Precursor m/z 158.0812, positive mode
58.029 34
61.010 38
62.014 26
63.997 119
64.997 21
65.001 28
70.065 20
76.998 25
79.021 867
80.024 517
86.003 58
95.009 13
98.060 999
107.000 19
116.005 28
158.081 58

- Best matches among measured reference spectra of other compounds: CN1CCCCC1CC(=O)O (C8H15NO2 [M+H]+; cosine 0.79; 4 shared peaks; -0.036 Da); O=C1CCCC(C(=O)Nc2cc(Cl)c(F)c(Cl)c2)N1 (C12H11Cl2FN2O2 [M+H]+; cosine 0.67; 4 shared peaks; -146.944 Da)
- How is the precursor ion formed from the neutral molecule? [M+H]+
- Neutral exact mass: 157.0739
- Which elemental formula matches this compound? C7H11NO3
- Which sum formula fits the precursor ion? C7H12NO3+
- Determine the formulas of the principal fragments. 98.060 C5H8NO+; 58.029 C2H4NO+
- Annotated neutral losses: C2H4O2 (acetic acid) to 98.060
- double_bond_equivalents: 3
- functional_groups: carboxylic acid; lactam
- Resolved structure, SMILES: CN1C(=O)CCC1CC(=O)O
- MS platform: Orbitrap ID-X
- Collision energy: NCE 30%
